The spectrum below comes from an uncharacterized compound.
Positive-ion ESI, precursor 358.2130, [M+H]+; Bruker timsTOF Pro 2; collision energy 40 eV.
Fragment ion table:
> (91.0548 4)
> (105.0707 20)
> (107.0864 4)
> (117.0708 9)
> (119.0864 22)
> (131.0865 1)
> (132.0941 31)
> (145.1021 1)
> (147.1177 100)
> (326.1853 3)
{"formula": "C20H27N3O3", "smiles": "COCCn1nc(C(=O)N(C)Cc2ccc(C(C)(C)C)cc2)ccc1=O"}
